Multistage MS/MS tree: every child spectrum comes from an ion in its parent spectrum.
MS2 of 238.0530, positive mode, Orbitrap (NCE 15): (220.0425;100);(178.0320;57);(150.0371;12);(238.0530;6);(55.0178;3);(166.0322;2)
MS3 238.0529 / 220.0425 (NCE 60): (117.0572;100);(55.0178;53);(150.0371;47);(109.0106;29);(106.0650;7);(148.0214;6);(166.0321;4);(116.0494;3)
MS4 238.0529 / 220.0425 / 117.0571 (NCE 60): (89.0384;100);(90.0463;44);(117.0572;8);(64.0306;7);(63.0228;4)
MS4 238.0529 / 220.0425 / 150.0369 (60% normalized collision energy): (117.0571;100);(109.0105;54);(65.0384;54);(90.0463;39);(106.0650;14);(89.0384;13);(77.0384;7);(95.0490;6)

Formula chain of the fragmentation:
C11H12NO3S+, minus H2O gives C11H10NO2S+, minus C3H3O2S gives C8H7N+
C11H12NO3S+, minus H2O gives C11H10NO2S+, minus C3H2O2 gives C8H8NS+
Q: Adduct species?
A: [M+H]+
Q: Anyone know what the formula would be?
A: C11H11NO3S
Q: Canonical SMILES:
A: c12ccccc1N(CCC(=O)O)C(=O)CS2
